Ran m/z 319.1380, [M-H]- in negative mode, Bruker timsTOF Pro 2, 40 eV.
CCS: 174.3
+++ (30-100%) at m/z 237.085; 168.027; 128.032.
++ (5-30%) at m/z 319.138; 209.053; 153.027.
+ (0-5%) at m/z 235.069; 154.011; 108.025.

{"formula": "C16H18F2N4O", "smiles": "Cn1nccc1C1CCCN1CC(=O)Nc1ccc(F)c(F)c1"}
